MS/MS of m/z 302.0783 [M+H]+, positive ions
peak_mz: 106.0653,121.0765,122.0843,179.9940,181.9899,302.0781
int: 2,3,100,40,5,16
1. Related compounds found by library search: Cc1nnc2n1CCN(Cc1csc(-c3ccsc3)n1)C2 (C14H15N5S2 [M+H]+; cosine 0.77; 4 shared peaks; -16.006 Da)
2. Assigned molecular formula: C15H15N3S2
3. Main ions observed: 179.9940 C8H6NS2+, 122.0843 C7H10N2+
4. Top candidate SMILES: CC(NCc1csc(-c2cccs2)n1)c1ccncc1
5. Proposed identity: [1-(pyridin-4-yl)ethyl]({[2-(thiophen-2-yl)-1,3-thiazol-4-yl]methyl})amine
6. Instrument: Bruker timsTOF Pro 2
7. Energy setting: 20 eV
8. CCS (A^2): 162.5
